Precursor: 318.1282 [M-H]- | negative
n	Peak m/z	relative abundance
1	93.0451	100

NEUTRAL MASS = 319.1354
CANDIDATE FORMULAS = C16H21N3O2S (+0.1 ppm), C15H23ClFNO3 (+1.3 ppm), C11H24F2NO5P (-1.7 ppm), C13H19F2N3O4 (+3.5 ppm), C9H18FN9OS (+4.9 ppm); 22 CHNOPSFCl formulas within 5 ppm
FORMULA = C16H21N3O2S
GROUPS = sulfonamide, benzene ring, imidazole
SMILES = Cc1cc(C)c(C)c(S(=O)(=O)N2CCc3nc[nH]c3C2)c1C
NAME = 5-(2,3,5,6-TETRAMETHYLBENZENESULFONYL)-1H,4H,5H,6H,7H-IMIDAZO[4,5-C]PYRIDINE
INSTRUMENT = Orbitrap ID-X
COLLISION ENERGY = 60% (normalized)
